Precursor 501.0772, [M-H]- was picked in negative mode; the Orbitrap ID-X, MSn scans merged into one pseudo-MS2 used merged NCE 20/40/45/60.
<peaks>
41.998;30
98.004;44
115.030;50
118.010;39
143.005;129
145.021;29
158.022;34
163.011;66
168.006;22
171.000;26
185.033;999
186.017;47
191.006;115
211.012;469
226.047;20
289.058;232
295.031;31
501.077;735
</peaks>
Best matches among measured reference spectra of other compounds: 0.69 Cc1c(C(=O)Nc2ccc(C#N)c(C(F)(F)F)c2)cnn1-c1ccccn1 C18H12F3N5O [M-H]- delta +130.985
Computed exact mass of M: 502.0864
Formula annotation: C24H12F6N4O2
Q: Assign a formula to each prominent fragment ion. 211.012 C9H2F3N2O-; 191.006 C9HF2N2O-; 185.033 C8H4F3N2-
Predicted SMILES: N#Cc1ccc(NC(=O)c2cccc(C(=O)Nc3ccc(C#N)c(C(F)(F)F)c3)c2)cc1C(F)(F)F
What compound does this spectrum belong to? DJ-V-159
